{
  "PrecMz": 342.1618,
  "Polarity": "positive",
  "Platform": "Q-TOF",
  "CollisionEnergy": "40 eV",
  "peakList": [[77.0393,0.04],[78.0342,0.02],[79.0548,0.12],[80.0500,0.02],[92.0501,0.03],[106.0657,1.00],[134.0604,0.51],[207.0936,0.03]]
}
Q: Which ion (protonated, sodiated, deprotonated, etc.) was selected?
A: [M+H]+
Q: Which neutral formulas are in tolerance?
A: C12H20FN9S (-0.3 ppm), C19H20FN3O2 (+1.7 ppm), C11H24FN5O4S (+3.6 ppm), C14H29ClNO4P (+6.6 ppm); 44 CHNOPSFCl formulas within 10 ppm
Q: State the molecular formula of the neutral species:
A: C19H20FN3O2
Q: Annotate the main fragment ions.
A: 134.0604 C8H8NO+; 106.0657 C7H8N+
Q: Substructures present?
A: amide; lactam; benzene ring; aryl fluoride
Q: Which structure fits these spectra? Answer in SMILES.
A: CN(C(=O)c1cccn1C1CC1)C1CCN(c2ccccc2F)C1=O
